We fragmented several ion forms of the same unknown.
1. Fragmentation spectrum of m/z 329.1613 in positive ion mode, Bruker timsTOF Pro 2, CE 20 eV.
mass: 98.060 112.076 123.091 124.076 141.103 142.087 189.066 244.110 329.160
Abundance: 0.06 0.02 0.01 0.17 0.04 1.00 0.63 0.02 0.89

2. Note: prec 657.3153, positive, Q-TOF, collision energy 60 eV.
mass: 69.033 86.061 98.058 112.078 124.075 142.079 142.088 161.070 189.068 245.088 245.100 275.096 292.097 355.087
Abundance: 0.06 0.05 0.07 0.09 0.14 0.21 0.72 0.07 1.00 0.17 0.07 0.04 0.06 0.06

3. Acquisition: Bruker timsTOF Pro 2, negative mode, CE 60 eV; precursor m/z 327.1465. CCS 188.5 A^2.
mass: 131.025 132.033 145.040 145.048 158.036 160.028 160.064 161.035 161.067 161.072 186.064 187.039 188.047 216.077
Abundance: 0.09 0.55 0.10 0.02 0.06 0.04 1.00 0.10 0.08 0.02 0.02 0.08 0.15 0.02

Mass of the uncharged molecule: 328.1540 from 329.1613 as [M+H]+; 328.1540 from 657.3153 as [2M+H]+; 328.1538 from 327.1465 as [M-H]-.
1. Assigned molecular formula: C17H20N4O3
2. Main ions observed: from the [M-H]- precursor, 188.047 C9H6N3O2-, 161.035 C8H5N2O2-, 160.064 C9H8N2O-, 145.040 C8H5N2O-, 132.033 C7H4N2O-
3. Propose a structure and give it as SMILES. CCn1c(=O)[nH]c2ccc(C(=O)N3CC(N4CCCC4=O)C3)cc21
